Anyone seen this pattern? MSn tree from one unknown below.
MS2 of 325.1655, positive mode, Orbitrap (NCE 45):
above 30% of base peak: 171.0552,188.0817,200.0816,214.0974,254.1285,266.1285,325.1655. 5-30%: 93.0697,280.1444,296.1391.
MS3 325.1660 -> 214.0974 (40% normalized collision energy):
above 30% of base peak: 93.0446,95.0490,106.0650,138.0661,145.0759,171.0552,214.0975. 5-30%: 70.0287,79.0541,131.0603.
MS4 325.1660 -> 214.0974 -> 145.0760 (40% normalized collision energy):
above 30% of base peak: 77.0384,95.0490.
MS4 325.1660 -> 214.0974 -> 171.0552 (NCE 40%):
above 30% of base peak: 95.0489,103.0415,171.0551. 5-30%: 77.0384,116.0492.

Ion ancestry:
C18H21N4O2+ -(C6H9NO)-> C12H12N3O+ -(C3H3NO)-> C9H9N2+
C18H21N4O2+ -(C6H9NO)-> C12H12N3O+ -(C2H5N)-> C10H7N2O+
Q: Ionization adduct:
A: [M+H]+
Q: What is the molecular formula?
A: C18H20N4O2
Q: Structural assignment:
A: O=C1CC2(CCCN(c3nccc(Oc4ccccc4)n3)C2)CN1
